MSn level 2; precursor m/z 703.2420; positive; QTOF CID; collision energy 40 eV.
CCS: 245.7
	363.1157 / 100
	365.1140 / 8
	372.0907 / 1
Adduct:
[2M+Na]+
Q: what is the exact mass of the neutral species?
340.1257
Assigned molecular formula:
C16H21FN2O3S
Precursor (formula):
C32H42F2N4NaO6S2+
